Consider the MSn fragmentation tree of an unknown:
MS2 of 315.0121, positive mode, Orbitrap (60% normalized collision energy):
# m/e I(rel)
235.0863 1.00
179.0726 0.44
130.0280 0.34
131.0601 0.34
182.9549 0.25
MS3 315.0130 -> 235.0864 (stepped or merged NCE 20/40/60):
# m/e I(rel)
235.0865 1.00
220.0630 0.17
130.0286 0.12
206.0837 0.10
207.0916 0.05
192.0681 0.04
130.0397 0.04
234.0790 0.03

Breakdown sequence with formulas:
C15H12BrN2O+ -(BrH)-> C15H11N2O+
1. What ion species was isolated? [M+H]+
2. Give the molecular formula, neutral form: C15H11BrN2O
3. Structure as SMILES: Cn1nc(-c2ccc(Br)cc2)c2ccccc2c1=O
